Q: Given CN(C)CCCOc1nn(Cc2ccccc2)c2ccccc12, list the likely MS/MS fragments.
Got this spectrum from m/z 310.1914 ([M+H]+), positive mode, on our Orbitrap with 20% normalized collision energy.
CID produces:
+++ [above 30% of base peak] | 86.0960
++ [5-30%] | 265.1334, 310.1919
+ [below 5%] | 58.0648
